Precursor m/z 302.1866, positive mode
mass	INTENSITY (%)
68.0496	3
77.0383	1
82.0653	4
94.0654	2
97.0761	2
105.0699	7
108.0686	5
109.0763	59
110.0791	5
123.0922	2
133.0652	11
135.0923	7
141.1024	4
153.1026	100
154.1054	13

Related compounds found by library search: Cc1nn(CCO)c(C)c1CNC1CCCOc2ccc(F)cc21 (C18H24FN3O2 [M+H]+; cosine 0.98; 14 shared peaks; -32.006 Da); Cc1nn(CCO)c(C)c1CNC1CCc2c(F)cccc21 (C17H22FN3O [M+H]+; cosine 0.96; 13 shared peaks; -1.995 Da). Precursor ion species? [M+H]+. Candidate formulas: C17H23N3O2 (+1.0 ppm), C14H27ClF3N (+3.0 ppm), C10H20FN9O (+6.1 ppm), C15H22F3N3 (+9.1 ppm); 15 CHNOPSFCl formulas within 10 ppm. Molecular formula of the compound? C17H23N3O2. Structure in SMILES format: Cc1nn(CCO)c(C)c1CNC1CCOc2ccccc21. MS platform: Bruker timsTOF Pro 2. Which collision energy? 40 eV. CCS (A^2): 166.2.
